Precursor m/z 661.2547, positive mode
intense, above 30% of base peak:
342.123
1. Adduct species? [2M+Na]+
2. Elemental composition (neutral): C19H17N3O2
3. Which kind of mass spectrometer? Bruker timsTOF Pro 2
4. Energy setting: 20/40/60 eV combined
5. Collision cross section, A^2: 257.0
